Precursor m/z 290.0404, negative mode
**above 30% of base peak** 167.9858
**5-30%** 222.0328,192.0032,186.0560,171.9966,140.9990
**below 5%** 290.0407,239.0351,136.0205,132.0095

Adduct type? [M-H]-. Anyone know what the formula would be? C12H12ClF2NO3. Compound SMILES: O=C(Nc1ccc(OC(F)F)c(Cl)c1)C1CCCO1. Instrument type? Bruker timsTOF Pro 2. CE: 40 eV. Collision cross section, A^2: 161.5.
